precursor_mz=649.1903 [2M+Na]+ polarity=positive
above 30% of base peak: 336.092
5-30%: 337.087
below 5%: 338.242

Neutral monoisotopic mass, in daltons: 313.0997
Suggest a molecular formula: C15H15N5OS
Instrument: Bruker timsTOF Pro 2
CE: 20 eV
Collision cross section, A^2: 246.1
